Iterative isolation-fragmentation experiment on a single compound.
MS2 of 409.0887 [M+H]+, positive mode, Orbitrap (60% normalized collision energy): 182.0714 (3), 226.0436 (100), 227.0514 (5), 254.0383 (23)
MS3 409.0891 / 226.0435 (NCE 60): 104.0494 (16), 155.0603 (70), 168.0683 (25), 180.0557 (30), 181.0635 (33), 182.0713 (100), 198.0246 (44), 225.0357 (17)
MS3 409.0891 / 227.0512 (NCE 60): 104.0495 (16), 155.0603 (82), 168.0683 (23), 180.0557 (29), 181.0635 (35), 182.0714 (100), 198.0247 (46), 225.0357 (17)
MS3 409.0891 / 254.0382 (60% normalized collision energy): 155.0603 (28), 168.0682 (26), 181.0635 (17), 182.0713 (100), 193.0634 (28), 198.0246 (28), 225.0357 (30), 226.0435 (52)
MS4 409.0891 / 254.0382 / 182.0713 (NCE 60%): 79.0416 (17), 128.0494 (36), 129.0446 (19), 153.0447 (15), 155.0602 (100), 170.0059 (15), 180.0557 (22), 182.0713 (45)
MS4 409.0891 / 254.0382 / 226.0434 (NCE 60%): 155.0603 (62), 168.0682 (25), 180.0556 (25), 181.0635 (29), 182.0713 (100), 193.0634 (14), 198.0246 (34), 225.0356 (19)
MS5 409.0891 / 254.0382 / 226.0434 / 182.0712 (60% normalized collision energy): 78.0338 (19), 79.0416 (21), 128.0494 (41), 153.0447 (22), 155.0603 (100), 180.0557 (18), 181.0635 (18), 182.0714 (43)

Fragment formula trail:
C21H18ClN4OS+, minus C9H10ClNO gives C12H8N3S+
C21H18ClN4OS+, minus C9H9ClNO gives C12H9N3S+
C21H18ClN4OS+, minus C8H10ClN gives C13H8N3OS+, minus CO gives C12H8N3S+, minus CS gives C11H8N3+
1. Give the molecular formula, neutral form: C21H17ClN4OS
2. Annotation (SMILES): Nc1c(C(=O)NCCc2ccc(Cl)cc2)sc2nc(-c3ccncc3)ccc12
